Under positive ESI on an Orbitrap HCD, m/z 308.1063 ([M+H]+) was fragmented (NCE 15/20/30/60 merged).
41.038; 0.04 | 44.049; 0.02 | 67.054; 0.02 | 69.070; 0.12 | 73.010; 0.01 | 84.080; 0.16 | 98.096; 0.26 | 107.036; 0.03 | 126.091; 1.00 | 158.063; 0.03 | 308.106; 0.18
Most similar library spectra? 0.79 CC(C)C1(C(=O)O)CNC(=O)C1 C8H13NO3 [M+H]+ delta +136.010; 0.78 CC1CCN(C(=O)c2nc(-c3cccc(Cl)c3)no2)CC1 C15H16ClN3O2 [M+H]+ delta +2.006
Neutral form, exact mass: 307.0991
Suggest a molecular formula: C14H17N3O3S
What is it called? 1-methyl-3-({[5-(2-methylfuran-3-yl)-1,3,4-oxadiazol-2-yl]sulfanyl}methyl)piperidin-2-one
What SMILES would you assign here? S(CC1CCCN(C)C1=O)c1nnc(-c2ccoc2C)o1
